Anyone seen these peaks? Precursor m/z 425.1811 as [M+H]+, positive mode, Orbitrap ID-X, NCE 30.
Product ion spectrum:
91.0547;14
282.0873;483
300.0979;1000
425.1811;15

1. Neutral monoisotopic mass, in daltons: 424.1747
2. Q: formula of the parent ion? C22H25N4O5+
3. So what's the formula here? C22H24N4O5
4. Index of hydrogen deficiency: 13
5. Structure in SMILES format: n1(Cc2ccccc2)c(=O)[nH]c2c(C(=O)N3CCC(C(=O)OC)CC3)cn(C)c2c1=O
